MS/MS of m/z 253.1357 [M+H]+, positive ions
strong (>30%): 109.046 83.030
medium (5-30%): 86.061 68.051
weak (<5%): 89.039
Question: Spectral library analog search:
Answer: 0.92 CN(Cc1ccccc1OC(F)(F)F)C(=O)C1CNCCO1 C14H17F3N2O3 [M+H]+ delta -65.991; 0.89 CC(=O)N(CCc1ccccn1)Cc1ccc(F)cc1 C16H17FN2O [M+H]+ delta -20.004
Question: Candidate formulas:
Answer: C10H18F2N2O3 (-0.5 ppm), C15H21ClO (+1.3 ppm), C14H21O2P (+2.0 ppm), C13H17FN2O2 (+4.0 ppm); 11 CHNOPSFCl formulas within 10 ppm
Question: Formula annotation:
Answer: C13H17FN2O2
Question: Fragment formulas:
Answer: 109.046 C7H6F+; 86.061 C4H8NO+; 68.051 C4H6N+
Question: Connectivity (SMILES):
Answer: C1(C(=O)N(C)Cc2ccc(F)cc2)CC(O)CN1
Question: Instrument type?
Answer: Bruker timsTOF Pro 2
Question: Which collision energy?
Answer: 60 eV
